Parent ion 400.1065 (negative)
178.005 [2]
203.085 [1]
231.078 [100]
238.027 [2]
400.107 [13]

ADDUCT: [M-H]-
NEUTRAL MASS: 401.1142
FORMULA: C20H20ClN3O4
SMILES: COc1ccc(Cl)cc1N1CC(C(=O)Nc2cnc3c(c2)COCC3)CC1=O
INSTRUMENT: Bruker timsTOF Pro 2
COLLISION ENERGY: 20 eV
CCS: 211.9
